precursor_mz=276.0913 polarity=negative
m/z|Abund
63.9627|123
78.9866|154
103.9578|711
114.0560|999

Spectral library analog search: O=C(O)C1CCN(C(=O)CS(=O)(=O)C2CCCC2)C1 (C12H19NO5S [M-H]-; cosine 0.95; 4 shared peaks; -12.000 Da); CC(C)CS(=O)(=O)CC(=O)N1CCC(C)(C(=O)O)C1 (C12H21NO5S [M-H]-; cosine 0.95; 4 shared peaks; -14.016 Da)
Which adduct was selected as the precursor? [M-H]-
Computed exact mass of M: 277.0984
Formula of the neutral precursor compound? C11H19NO5S
Major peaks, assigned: 114.0560 C5H8NO2-, 103.9578 C2O3S-, 78.9866 CH3O2S-
Elucidated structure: CC(C)(C)S(=O)(=O)CC(=O)N1CCC(C(=O)O)C1
MS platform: Bruker timsTOF Pro 2
Collision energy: 60 eV
CCS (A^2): 164.1
